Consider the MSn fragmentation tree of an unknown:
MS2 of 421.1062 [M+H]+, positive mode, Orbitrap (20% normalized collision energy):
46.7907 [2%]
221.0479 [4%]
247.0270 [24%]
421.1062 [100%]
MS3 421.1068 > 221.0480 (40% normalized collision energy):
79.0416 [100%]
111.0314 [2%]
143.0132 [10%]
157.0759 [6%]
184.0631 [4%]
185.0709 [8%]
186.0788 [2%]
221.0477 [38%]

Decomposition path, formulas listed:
C22H18ClN4O3+ -(C11H8N2O2)-> C11H10ClN2O+
Top-ranked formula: C22H17ClN4O3. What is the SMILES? Cn1nc(CC(=O)Nc2ccc(Oc3ccncc3)c(Cl)c2)c2ccccc2c1=O.
